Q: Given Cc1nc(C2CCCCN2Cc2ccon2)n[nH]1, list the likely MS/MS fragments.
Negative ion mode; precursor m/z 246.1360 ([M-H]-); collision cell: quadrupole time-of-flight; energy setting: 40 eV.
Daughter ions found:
Ion m/z, Rel. Int., annotation
68.015, 999, C3H2NO-
165.115, 159, C8H13N4-
121.031, 145, 
122.047, 42, 
108.058, 37, C5H6N3-
65.998, 32, C3NO-
122.071, 32, C6H8N3-
